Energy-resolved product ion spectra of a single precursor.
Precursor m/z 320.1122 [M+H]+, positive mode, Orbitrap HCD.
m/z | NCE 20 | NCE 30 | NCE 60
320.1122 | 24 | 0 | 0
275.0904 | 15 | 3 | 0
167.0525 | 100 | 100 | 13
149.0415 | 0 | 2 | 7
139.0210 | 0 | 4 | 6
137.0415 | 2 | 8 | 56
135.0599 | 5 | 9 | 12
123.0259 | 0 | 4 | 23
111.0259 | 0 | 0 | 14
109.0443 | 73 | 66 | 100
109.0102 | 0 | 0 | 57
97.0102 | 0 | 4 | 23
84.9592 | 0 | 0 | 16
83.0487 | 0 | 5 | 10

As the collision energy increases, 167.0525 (C9H11OS+) gives way to 109.0443 (C7H6F+) as the dominant ion.
Fragments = 275.0904 C16H16FOS+; 167.0525 C9H11OS+; 137.0415 C8H9S+; 123.0259 C7H7S+; 111.0259 C6H7S+; 109.0443 C7H6F+; 109.0102 C6H5S+; 97.0102 C5H5S+
Formula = C17H18FNO2S
Smiles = C1CC(C(=O)NCc2ccc(F)cc2)(c2cccs2)CCO1
